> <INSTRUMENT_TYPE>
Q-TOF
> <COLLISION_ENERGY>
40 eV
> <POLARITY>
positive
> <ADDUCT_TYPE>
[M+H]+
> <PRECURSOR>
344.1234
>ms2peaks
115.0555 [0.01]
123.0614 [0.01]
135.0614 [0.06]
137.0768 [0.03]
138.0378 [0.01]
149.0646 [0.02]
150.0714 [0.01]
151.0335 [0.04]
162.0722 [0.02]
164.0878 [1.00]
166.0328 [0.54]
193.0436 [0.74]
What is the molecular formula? C18H18FN3OS. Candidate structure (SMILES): Cc1sc2nc(CN3CCc4ccc(F)cc4C3)[nH]c(=O)c2c1C. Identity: 2-[(7-fluoro-1,2,3,4-tetrahydroisoquinolin-2-yl)methyl]-5,6-dimethyl-3H,4H-thieno[2,3-d]pyrimidin-4-one.
